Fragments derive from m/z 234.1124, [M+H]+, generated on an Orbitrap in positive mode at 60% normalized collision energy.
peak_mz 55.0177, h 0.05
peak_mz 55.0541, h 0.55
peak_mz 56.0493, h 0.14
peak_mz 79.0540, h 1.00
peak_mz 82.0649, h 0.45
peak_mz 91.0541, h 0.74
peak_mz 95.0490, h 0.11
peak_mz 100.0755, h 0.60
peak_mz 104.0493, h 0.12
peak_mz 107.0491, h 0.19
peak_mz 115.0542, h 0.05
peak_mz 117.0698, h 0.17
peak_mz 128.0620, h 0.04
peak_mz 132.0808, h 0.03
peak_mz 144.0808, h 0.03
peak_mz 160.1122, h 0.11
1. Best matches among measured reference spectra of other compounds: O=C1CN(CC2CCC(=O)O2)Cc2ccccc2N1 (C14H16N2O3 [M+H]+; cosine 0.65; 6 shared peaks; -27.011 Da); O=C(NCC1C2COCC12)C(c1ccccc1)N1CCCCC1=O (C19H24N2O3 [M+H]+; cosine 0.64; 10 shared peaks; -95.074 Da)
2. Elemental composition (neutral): C13H15NO3
3. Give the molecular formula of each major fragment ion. 100.0755 C5H10NO+, 91.0541 C7H7+, 79.0540 C6H7+
4. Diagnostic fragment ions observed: 91.0541 = benzyl/tropylium
5. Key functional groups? carboxylic acid, lactam, benzene ring
6. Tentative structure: O=C(O)C(c1ccccc1)N1CCCCC1=O
7. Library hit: 2-(2-oxopiperidin-1-yl)-2-phenylacetic acid
